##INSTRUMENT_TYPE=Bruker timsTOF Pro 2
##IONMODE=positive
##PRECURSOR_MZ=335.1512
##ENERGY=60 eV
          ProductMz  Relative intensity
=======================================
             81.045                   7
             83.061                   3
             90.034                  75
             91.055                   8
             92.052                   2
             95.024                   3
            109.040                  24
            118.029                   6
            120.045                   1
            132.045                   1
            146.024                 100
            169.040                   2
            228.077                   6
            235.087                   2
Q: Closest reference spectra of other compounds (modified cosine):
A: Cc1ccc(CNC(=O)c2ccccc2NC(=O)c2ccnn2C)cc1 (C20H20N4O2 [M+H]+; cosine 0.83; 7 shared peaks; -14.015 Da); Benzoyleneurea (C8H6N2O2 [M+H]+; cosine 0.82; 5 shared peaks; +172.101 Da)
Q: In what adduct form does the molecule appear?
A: [M+H]+
Q: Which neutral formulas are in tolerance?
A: C12H24F2O8 (0.0 ppm), C14H21F3N4S (+0.1 ppm), C19H18N4O2 (+2.8 ppm), C14H19ClN8 (+5.4 ppm); 55 CHNOPSFCl formulas within 10 ppm
Q: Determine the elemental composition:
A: C19H18N4O2
Q: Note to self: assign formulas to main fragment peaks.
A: 146.024 C8H4NO2+; 109.040 C5H5N2O+; 90.034 C6H4N+
Q: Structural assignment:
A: Cc1cccc(NC(=O)c2ccccc2NC(=O)c2cncn2C)c1
